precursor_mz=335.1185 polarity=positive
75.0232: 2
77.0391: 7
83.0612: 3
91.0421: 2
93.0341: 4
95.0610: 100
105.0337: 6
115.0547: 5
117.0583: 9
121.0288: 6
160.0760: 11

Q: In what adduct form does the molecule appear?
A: [M+H]+
Q: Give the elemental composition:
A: C15H18N4O3S
Q: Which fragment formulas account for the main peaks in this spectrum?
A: 117.0583 C8H7N+, 105.0337 C7H5O+, 95.0610 C5H7N2+, 77.0391 C6H5+
Q: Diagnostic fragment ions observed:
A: 105.0337 = benzoyl; 77.0391 = phenyl
Q: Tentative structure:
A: C=CCNS(=O)(=O)c1ccc(C(=O)NCc2nccn2C)cc1
Q: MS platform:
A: Bruker timsTOF Pro 2
Q: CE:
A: 60 eV
Q: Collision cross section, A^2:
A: 187.7
